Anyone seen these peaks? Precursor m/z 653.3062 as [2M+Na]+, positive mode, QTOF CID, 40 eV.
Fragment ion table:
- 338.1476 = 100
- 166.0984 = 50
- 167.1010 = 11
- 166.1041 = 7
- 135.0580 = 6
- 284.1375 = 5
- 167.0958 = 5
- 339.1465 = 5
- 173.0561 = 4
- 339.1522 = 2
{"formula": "C17H21N3O3", "smiles": "COCc1c(C(=O)N2CCOCC2C)cnn1-c1ccccc1", "name": "(3S)-4-[5-(methoxymethyl)-1-phenyl-1H-pyrazole-4-carbonyl]-3-methylmorpholine"}
